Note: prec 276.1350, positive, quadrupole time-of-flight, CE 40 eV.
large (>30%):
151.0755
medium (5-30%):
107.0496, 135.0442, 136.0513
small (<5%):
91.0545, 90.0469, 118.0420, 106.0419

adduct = [M+H]+
formula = C14H17N3O3
smiles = COc1ccc(CN(C)c2cc(O)ncn2)cc1OC
